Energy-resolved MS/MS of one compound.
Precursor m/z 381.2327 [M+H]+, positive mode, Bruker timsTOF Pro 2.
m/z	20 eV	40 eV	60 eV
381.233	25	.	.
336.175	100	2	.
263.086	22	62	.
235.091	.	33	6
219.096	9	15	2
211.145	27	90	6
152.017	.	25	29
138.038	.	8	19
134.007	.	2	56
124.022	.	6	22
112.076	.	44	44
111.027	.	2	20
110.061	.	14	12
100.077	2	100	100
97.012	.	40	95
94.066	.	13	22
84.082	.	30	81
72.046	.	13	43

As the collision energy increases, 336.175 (C17H26N3O2S+) gives way to 100.077 (C5H10NO+) as the dominant ion.
Formula: C19H32N4O2S
Smiles: C(=O)(NCC(c1cccs1)N(C)C)C1CCCN(C(=O)N(CC)CC)C1
Name: N3-[2-(dimethylamino)-2-(thiophen-2-yl)ethyl]-N1,N1-diethylpiperidine-1,3-dicarboxamide
